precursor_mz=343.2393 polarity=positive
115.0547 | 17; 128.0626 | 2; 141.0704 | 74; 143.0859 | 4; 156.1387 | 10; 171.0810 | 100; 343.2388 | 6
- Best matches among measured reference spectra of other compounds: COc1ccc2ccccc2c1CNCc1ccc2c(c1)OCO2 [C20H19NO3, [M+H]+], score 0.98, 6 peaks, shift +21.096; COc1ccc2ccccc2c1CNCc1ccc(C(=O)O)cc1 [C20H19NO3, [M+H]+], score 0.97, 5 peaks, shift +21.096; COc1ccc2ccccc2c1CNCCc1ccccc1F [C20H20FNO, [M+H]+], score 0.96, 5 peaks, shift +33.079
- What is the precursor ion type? [M+H]+
- What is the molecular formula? C21H30N2O2
- Give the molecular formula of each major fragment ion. 171.0810 C12H11O+; 156.1387 C9H18NO+; 143.0859 C11H11+; 141.0704 C11H9+; 115.0547 C9H7+
- Tentative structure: COc1ccc2ccccc2c1CNCC1CCN(CC(C)O)CC1
- What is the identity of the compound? 1-[4-({[(2-methoxynaphthalen-1-yl)methyl]amino}methyl)piperidin-1-yl]propan-2-ol
- Instrument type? Bruker timsTOF Pro 2
- Which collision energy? stepped 20/40/60 eV
- CCS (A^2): 177.0
